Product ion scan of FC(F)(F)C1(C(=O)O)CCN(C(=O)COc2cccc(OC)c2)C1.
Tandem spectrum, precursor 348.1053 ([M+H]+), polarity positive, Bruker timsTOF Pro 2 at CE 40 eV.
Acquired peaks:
strong (>30%): 107.0494 [C7H7O+] 137.0604 180.0638 [C7H9F3NO+] 196.0587 [C7H9F3NO2+]
medium (5-30%): 77.0389 [C6H5+] 92.0262 [C6H4O+] 94.0415 [C6H6O+] 105.0333 [C7H5O+] 109.0653 [C7H9O+] 124.0523 [C7H8O2+] 136.0375 [C5H5F3N+] 146.0415 [C6H6F2NO+] 153.0487 166.0481 [C6H7F3NO+] 181.0436 182.0431 [C6H7F3NO2+] 184.0580 [C6H9F3NO2+]
weak (<5%): 156.0659 [C7H10NO3+] 224.0535 [C8H9F3NO3+] 225.0603 [C8H10F3NO3+]
